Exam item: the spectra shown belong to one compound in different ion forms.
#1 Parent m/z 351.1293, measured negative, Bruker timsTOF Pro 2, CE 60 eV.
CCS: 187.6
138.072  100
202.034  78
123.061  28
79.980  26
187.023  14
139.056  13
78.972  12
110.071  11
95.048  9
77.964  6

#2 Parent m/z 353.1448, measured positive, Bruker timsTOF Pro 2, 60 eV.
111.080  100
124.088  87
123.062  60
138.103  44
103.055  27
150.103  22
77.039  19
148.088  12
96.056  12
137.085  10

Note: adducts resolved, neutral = 352.1366 from 351.1293 as [M-H]-, 352.1375 from 353.1448 as [M+H]+.
Formula	C16H21FN4O2S
Fragments	from the [M+H]+ precursor, 123.062 C8H8F+, 103.055 C8H7+, 96.056 C4H6N3+
Smiles	CCc1nc2n(n1)CC(NS(=O)(=O)c1cc(C)c(F)c(C)c1)CC2
